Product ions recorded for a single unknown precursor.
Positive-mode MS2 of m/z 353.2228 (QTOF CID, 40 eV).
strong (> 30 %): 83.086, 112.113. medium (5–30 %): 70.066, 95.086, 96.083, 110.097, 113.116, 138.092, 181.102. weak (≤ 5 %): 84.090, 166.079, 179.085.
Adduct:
[M+H]+
Uncharged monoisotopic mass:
352.2151
Which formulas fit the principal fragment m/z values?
138.092 C8H12NO+; 112.113 C7H14N+; 95.086 C7H11+; 83.086 C6H11+; 70.066 C4H8N+
Suggest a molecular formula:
C22H28N2O2
Which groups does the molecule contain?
alcohol, urea, benzene ring
Annotated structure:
CC1(O)CCCN(C(=O)NCCc2cccc(-c3ccccc3)c2)CC1
